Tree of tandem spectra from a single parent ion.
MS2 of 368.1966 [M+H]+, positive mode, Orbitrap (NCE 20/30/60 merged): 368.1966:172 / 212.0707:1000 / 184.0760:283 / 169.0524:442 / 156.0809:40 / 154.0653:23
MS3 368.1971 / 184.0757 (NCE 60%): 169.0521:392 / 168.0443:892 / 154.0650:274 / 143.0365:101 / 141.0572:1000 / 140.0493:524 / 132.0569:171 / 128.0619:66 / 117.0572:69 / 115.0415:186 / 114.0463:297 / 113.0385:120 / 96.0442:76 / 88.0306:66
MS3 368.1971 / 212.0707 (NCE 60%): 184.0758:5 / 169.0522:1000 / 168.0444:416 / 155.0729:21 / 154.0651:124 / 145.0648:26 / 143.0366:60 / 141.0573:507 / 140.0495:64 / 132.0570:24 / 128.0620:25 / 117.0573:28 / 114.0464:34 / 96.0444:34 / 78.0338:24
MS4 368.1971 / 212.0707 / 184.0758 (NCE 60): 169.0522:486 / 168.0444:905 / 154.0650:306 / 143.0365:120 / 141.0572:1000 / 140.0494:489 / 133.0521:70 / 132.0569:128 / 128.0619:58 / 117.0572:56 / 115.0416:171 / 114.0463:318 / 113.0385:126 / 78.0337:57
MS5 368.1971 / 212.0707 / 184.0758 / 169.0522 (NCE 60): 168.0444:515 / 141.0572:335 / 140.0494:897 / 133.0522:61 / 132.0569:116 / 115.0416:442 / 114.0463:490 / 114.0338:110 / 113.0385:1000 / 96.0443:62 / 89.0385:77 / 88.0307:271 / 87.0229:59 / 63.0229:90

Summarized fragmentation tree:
C21H26N3O3+, minus C9H16N2O2 gives C12H10NO+
C21H26N3O3+, minus C8H16N2O gives C13H10NO2+, minus CO gives C12H10NO+, minus CH3 gives C11H7NO+
Q: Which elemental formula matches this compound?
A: C21H25N3O3
Q: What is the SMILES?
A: C1(N(C)C(C)=O)CCN(C(=O)c2ccc(OC)c(-c3ccccn3)c2)CC1
